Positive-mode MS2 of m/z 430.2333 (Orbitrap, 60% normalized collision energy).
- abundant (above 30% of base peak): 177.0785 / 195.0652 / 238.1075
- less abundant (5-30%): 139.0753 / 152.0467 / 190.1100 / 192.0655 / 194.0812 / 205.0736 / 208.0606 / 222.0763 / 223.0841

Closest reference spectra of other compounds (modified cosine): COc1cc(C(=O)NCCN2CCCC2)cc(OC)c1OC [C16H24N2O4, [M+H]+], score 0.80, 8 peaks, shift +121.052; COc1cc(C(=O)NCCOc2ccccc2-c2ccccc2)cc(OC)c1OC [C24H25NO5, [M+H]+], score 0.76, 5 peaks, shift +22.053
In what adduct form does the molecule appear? [M+H]+
What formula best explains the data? C23H31N3O5
Assign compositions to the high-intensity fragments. 238.1075 C12H16NO4+; 195.0652 C10H11O4+; 177.0785 C10H11NO2+
Can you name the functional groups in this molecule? amide, methoxy, tertiary amine, aniline nitrogen, benzene ring, piperazine
Structure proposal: COc1ccccc1N1CCN(CCNC(=O)c2cc(OC)c(OC)c(OC)c2)CC1
